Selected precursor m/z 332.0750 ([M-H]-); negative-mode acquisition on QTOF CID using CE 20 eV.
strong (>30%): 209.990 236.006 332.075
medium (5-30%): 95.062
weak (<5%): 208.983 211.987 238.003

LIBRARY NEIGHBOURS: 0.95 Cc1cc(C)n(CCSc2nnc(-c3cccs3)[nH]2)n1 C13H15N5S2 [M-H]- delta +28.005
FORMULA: C15H16ClN5S
FRAGMENTS: 236.006 C10H7ClN3S-, 209.990 C8H5ClN3S-, 208.983 C8H4ClN3S-, 95.062 C5H7N2-
RDBE: 10
SMILES: c1(-c2ccc(Cl)cc2)nnc(SCCn2nc(C)cc2C)[nH]1
